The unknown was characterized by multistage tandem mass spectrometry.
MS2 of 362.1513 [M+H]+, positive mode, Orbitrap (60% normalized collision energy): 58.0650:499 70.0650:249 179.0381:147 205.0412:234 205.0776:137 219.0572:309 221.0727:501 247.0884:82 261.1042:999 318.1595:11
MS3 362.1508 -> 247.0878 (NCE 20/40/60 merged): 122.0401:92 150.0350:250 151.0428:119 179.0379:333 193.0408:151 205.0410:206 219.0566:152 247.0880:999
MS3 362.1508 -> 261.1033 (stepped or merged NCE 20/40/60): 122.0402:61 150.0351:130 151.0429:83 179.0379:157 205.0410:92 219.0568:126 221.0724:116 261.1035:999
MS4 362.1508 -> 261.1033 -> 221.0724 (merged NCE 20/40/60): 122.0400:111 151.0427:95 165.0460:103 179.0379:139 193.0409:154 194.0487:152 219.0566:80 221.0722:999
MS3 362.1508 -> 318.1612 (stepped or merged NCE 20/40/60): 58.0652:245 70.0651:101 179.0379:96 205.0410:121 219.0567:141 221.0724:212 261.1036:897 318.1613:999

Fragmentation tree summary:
C18H21FN3O4+ -(C5H9NO2)-> C13H12FN2O2+
C18H21FN3O4+ -(C4H7NO2)-> C14H14FN2O2+ -(C3H4)-> C11H10FN2O2+
C18H21FN3O4+ -(CO2)-> C17H21FN3O2+
So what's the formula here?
C18H20FN3O4
What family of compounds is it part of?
Quinoline carboxylic acids
Write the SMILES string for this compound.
CC1COc2c(N3CCN(C)CC3)c(F)cc3c(=O)c(C(=O)O)cn1c23
Compound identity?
Levofloxacin
Natural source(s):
Streptomyces hygroscopicus
